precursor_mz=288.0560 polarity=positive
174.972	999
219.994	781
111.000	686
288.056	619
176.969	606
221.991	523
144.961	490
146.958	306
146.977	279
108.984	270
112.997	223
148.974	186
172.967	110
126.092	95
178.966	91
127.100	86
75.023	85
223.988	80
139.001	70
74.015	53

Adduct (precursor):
[M+H]+
Which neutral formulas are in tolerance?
C13H15Cl2NO2 (+2.6 ppm), C10H3F2N9 (+2.7 ppm), C11H14ClN3O2S (-2.8 ppm), C9H7F2N5O4 (+7.4 ppm), C7H9F4N5OS (+8.1 ppm); 45 CHNOPSFCl formulas within 10 ppm
Formula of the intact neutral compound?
C13H15Cl2NO2
Assign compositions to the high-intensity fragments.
219.994 C8H8Cl2NO2+; 174.972 C7H5Cl2O+; 146.977 C6H5Cl2+; 144.961 C6H3Cl2+; 111.000 C6H4Cl+
Functional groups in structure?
amide; benzene ring; aryl chloride
Structure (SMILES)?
O=C(COc1cc(Cl)ccc1Cl)NC1CCCC1
Which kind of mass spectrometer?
Bruker timsTOF Pro 2
Energy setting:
stepped 20/40/60 eV
CCS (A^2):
166.3
